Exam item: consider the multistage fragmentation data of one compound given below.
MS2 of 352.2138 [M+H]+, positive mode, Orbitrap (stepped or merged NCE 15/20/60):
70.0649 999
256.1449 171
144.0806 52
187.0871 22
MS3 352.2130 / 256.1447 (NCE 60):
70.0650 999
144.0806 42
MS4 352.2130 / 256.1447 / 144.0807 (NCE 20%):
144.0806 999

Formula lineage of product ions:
C20H26N5O+, minus C5H8N2 gives C15H18N3O+, minus C5H8N2O gives C10H10N+
Formula:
C20H25N5O
Output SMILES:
Cc1n[nH]c(C)c1C1CCCN1C(=O)NCCc1c[nH]c2ccccc12
